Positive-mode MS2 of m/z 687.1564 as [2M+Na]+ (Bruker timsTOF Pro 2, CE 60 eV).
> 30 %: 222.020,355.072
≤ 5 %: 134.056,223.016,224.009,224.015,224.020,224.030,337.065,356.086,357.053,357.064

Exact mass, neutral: 332.0831
Which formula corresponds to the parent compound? C16H16N2O4S
Annotate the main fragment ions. 355.072 C16H16N2NaO4S+
Substructures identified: carboxylic acid, amide, benzene ring, thiazole
SMILES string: Cc1ccc(NC(=O)c2csc(C3CCCO3)n2)c(C(=O)O)c1
